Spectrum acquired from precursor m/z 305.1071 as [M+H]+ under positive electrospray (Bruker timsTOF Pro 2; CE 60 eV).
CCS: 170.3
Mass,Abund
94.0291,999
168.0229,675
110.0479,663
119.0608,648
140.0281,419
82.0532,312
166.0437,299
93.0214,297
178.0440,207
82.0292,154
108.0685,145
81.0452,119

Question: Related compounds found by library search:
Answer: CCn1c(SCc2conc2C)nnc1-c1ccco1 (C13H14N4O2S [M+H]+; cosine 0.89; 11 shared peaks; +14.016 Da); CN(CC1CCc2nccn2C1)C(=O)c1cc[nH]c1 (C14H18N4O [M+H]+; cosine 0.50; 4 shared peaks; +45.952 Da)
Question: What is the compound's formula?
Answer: C14H16N4O2S
Question: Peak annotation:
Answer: 168.0229 C6H6N3OS+, 140.0281 C5H6N3S+, 94.0291 C5H4NO+
Question: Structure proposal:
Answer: c1onc(CC)c1CSc1nnc(-c2ccco2)n1CC
